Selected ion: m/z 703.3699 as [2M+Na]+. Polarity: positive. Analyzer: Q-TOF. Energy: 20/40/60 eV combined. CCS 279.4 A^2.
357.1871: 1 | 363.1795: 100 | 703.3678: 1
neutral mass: 340.1899
formula: C19H24N4O2
